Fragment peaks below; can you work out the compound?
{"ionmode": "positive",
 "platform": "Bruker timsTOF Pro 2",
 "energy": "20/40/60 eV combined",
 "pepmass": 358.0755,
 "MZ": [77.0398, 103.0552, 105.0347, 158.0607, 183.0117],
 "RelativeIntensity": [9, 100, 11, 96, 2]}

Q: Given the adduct [M+H]+, what is the neutral mass? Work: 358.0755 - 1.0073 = 357.0682 Da.
Elemental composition C18H15NO5S (+3.2 ppm, RDBE 12), picked from 117 formulas within 10 ppm.
Reading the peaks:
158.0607 C10H8NO+, loss of C8H8O4S
105.0347 C7H5O+, loss of C11H11NO4S; benzoyl
77.0398 C6H5+, loss of C12H11NO5S; phenyl
Verdict: CS(=O)(=O)c1cccc(C(=O)OCc2ncc(-c3ccccc3)o2)c1 (formula C18H15NO5S).
